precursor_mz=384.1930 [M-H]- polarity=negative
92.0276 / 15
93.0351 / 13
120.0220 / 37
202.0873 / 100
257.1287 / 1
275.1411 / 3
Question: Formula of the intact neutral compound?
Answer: C21H27N3O4
Question: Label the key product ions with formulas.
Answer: 275.1411 C15H19N2O3-, 202.0873 C12H12NO2-, 93.0351 C6H5O-
Question: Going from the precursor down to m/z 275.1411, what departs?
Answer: C6H7NO
Question: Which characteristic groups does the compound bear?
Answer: amide, benzene ring
Question: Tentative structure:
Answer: CCNC(=O)C1(NC(=O)c2ccc(OCc3c(C)noc3C)cc2)CCCC1
Question: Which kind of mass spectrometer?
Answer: Bruker timsTOF Pro 2
Question: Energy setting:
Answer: 40 eV
Question: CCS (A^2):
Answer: 206.5
